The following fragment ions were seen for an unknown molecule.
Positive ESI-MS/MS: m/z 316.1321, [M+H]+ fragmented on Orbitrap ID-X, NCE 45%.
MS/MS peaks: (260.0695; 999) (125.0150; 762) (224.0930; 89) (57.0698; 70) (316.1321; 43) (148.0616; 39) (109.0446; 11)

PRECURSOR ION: C16H19ClN5+
FRAGMENTS: 260.0695 C12H11ClN5+; 224.0930 C12H10N5+; 148.0616 C6H6N5+; 125.0150 C7H6Cl+; 57.0698 C4H9+
DIAGNOSTIC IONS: 125.0150 = chlorobenzyl, 57.0698 = butyl cation
FORMULA: C16H18ClN5
SMILES: CCC(C)Nc1ncnc2c1cnn2Cc1ccc(Cl)cc1
